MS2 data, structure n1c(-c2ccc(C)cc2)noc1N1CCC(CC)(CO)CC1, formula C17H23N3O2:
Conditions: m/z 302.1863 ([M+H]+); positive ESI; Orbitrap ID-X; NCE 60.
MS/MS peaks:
big peaks [30-100%]: 55.0540 [C4H7+] 56.0493 [C3H6N+] 67.0540 [C5H7+] | mid-size peaks [5-30%]: 41.0385 [C3H5+] 43.0177 [C2H3O+] 57.0697 [C4H9+] 69.0696 [C5H9+] 70.0649 [C4H8N+] 79.0540 [C6H7+] 81.0696 [C6H9+] 84.0805 [C5H10N+] 96.0805 [C6H10N+] 110.0962 [C7H12N+] 114.0548 126.1275 [C8H16N+]
